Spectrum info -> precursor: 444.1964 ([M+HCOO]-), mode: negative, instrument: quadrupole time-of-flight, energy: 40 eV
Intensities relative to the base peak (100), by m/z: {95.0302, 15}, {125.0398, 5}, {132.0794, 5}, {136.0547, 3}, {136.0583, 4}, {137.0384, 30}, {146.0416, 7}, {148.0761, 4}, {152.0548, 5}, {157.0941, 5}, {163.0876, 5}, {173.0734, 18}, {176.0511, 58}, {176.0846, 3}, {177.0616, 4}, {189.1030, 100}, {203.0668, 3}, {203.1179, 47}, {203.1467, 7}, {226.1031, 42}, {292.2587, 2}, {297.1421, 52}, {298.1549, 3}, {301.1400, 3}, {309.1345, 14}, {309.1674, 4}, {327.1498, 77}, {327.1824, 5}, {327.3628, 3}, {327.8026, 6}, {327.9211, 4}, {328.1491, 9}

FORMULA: C22H26FN3O3
SMILES: NC(=O)CCN(Cc1ccccc1)C(=O)CN1CCOC(c2ccc(F)cc2)C1
